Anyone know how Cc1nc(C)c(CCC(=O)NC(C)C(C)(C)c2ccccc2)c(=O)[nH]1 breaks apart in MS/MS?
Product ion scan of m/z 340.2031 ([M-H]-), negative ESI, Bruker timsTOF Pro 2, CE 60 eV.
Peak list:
+++ > 30 %: 149.072. ++ 5–30 %: 123.056, 135.056, 136.064, 162.044, 177.067. + ≤ 5 %: 175.052.
